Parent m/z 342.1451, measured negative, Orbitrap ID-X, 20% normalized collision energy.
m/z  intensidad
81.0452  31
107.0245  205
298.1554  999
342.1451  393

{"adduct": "[M-H]-", "candidate_formulas": "C15H25ClF3NO2 (-0.6 ppm), C16H23F2N3OS (-1.8 ppm), C12H30N3O2PS2 (+2.0 ppm), C18H21N3O4 (-2.4 ppm), C9H23FN7O4P (-2.7 ppm); 24 CHNOPSFCl formulas within 5 ppm", "formula": "C18H21N3O4", "fragments": "298.1554 C17H20N3O2-; 107.0245 C5H3N2O-; 81.0452 C4H5N2-", "groups": "carboxylic acid; amide; benzene ring; pyrrolidine; pyrazole", "smiles": "CCOc1ccc(C2CCCN2C(=O)Cn2ccc(C(=O)O)n2)cc1"}
